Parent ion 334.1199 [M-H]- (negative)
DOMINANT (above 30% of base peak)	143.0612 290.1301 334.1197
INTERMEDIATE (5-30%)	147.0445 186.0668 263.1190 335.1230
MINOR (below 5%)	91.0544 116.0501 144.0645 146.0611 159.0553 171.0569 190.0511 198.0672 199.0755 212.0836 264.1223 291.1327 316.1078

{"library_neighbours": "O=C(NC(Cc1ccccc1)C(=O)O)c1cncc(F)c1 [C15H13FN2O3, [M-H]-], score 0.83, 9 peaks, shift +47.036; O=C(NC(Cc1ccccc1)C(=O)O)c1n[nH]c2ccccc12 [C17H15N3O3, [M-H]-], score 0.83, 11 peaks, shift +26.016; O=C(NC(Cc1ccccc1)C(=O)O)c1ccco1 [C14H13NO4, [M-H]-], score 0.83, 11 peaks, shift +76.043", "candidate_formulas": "C19H17N3O3 (+0.6 ppm), C9H15F2N9O3 (+1.7 ppm), C14H17F4N3O2 (+4.4 ppm); 61 CHNOPSFCl formulas within 10 ppm", "formula": "C19H17N3O3", "precursor_ion": "C19H16N3O3-", "fragments": "290.1301 C18H16N3O-; 186.0668 C10H8N3O-; 171.0569 C10H7N2O-; 147.0445 C9H7O2-; 143.0612 C9H7N2-", "neutral_losses": "CO2 (carbon dioxide) to 290.1301", "smiles": "O=C(NC(Cc1ccccc1)C(=O)O)c1cnn(-c2ccccc2)c1", "instrument": "Bruker timsTOF Pro 2", "collision_energy": "20 eV", "ccs": "187.7"}
